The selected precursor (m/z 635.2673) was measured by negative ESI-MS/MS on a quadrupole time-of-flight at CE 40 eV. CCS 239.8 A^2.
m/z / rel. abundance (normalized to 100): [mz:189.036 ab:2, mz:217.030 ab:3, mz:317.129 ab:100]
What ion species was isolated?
[2M-H]-
Neutral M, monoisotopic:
318.1380
Best-fit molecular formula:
C17H19FN2O3
Canonical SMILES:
NC1CCCN(C(=O)c2ccc(COc3ccc(F)cc3)o2)C1
Common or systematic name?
1-{5-[(4-fluorophenoxy)methyl]furan-2-carbonyl}piperidin-3-amine
